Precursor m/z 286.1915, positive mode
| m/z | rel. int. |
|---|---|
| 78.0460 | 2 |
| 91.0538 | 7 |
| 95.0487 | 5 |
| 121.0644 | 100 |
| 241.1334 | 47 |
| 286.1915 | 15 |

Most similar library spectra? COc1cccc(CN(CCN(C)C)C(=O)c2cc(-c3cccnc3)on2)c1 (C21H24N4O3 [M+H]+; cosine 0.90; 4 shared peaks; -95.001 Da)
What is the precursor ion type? [M+H]+
What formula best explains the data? C17H23N3O
What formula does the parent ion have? C17H24N3O+
Informative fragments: 121.0644 = methoxybenzyl; 91.0538 = benzyl/tropylium
Which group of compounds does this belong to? Benzene and substituted derivatives / Benzylamines
Anyone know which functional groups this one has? methoxy; tertiary amine; benzene ring; pyridine
Identify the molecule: Mepyramine
What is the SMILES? COc1ccc(CN(CCN(C)C)c2ccccn2)cc1
Instrument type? Orbitrap ID-X
CE: NCE 15/20/30/60 merged
